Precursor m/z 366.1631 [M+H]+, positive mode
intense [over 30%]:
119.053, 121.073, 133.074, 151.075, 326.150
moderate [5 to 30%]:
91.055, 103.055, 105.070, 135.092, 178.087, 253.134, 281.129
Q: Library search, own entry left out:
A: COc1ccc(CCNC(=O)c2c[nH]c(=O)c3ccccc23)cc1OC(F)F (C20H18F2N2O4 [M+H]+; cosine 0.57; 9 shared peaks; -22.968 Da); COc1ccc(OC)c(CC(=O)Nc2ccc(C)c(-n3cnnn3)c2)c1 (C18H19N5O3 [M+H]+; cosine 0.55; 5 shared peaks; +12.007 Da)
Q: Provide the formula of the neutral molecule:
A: C18H21F2N3O3
Q: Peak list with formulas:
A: 326.150 C18H20N3O3+, 253.134 C16H17N2O+, 151.075 C9H11O2+, 133.074 C8H9N2+, 91.055 C7H7+
Q: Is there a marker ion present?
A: 91.055 = benzyl/tropylium
Q: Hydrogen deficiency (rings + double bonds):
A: 9
Q: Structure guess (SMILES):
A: COc1ccc(CCNC(=O)C2CCCc3[nH]ncc32)cc1OC(F)F
Q: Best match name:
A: N-{2-[3-(difluoromethoxy)-4-methoxyphenyl]ethyl}-4,5,6,7-tetrahydro-1H-indazole-4-carboxamide
Q: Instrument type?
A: Bruker timsTOF Pro 2
Q: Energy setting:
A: 40 eV
Q: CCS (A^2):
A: 175.1
